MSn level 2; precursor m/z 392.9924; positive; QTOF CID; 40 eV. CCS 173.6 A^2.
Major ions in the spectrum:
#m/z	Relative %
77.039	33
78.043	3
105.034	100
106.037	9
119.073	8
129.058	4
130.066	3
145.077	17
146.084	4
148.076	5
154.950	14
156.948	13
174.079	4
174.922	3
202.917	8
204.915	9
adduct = [M+H]+
formula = C16H13BrN2O3S
smiles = Cc1noc(-c2ccccc2)c1NS(=O)(=O)c1cccc(Br)c1
